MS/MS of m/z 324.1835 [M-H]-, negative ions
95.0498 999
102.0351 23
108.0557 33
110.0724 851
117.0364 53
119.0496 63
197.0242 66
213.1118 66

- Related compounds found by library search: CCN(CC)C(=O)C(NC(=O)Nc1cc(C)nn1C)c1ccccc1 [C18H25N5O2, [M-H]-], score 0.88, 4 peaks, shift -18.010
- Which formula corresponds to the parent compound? C18H23N5O
- Which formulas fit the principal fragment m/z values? 119.0496 C8H7O-; 117.0364 C8H5O-; 110.0724 C5H8N3-; 108.0557 C5H6N3-
- Assign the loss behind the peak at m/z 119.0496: C10H15N5
- Structural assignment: c12nnc(CC)n1CCN(C(C(=O)NC1CC1)c1ccccc1)C2
- Which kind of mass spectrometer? Bruker timsTOF Pro 2
- Collision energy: 60 eV
- Collision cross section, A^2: 186.2
